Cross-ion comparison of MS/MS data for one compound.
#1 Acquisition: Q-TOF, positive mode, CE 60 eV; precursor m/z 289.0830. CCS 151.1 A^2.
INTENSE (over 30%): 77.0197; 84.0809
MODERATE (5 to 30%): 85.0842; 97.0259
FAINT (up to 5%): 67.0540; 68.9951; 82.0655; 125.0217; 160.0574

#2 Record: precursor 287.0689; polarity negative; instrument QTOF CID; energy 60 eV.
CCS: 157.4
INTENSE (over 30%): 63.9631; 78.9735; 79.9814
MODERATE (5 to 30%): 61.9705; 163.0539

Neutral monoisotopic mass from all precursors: 288.0757 from 289.0830 as [M+H]+, 288.0762 from 287.0689 as [M-H]-.
formula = C9H15F3N2O3S
fragments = from the [M+H]+ precursor, 125.0217 C4H4F3O+; 97.0259 C3H4F3+; 84.0809 C5H10N+; 77.0197 C3H3F2+; 67.0540 C5H7+
smiles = NS(=O)(=O)C1CCCN(C(=O)CCC(F)(F)F)C1
